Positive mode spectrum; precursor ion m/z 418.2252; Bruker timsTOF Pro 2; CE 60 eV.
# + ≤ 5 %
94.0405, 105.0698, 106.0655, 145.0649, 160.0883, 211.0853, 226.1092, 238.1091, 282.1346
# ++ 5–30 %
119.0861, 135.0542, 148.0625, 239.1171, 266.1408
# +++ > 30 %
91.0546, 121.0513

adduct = [M+H]+
neutral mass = 417.2165
fragments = 282.1346 C15H16N5O+, 266.1408 C15H16N5+, 148.0625 C6H6N5+, 121.0513 C5H5N4+, 119.0861 C9H11+, 91.0546 C7H7+
formula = C24H27N5O2
smiles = Cc1ccc(C)c(OCC(O)Cn2cnc3c(NCc4ccccc4)ncnc32)c1C
